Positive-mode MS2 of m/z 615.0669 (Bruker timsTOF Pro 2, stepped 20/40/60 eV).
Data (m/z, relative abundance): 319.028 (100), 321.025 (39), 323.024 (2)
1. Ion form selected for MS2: [2M+Na]+
2. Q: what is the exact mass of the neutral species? 296.0386
3. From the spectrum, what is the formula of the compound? C13H13ClN2O2S
